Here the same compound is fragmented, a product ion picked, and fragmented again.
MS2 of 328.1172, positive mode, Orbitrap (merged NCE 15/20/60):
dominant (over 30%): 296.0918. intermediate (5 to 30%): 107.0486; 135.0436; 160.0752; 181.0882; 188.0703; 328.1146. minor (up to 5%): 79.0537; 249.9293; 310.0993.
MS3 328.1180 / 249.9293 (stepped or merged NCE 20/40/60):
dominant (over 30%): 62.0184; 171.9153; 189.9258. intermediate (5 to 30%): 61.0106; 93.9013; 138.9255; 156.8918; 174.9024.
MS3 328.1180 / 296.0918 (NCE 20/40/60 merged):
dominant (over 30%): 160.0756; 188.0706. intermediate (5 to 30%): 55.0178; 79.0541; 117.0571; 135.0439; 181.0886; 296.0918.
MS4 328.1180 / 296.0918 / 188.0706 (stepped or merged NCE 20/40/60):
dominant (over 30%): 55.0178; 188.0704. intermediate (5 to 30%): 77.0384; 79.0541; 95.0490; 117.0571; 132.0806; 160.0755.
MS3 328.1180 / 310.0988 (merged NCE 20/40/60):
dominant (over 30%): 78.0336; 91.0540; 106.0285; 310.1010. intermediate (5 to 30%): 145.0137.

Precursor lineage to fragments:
C18H18NO5+, minus CH4O gives C17H14NO4+, minus C6H4O2 gives C11H10NO2+
Question: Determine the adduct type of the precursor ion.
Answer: [M+H]+
Question: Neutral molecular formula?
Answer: C18H17NO5
Question: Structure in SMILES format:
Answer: COC(=O)c1ccc(C)c(NC(=O)C2COc3ccccc3O2)c1
Question: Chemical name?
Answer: methyl 3-[(2,3-dihydro-1,4-benzodioxin-2-ylcarbonyl)amino]-4-methylbenzoate
